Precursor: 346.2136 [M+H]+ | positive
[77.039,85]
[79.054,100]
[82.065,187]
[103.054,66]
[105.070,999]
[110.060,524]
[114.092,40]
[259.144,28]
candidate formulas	C18H32ClNO3 (-2.2 ppm), C19H27N3O3 (+3.1 ppm), C15H31F3NO2P (+5.4 ppm), C16H28F5NO (-8.1 ppm); 26 CHNOPSFCl formulas within 10 ppm
formula	C19H27N3O3
diagnostic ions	77.039 = phenyl
smiles	Cc1ccccc1CNC(=O)C1CC(=O)N(CCN2CCOCC2)C1
name	N-[(2-methylphenyl)methyl]-1-[2-(morpholin-4-yl)ethyl]-5-oxopyrrolidine-3-carboxamide
instrument	Bruker timsTOF Pro 2
collision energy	60 eV
ccs	179.9
